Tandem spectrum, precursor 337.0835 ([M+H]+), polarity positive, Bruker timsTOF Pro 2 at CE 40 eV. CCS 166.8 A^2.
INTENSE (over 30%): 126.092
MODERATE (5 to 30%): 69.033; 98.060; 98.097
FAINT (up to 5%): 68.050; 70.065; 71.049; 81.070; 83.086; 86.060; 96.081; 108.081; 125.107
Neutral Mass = 336.0755
Diagnostic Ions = 70.065 = pyrrolinium (proline/pyrrolidine immonium)
Formula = C13H15F3N2O3S
Groups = lactam; sulfonamide; benzene ring; aryl fluoride
Smiles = CC(CN1CCCC1=O)NS(=O)(=O)c1cc(F)c(F)cc1F
Name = 2,4,5-trifluoro-N-[1-(2-oxopyrrolidin-1-yl)propan-2-yl]benzene-1-sulfonamide
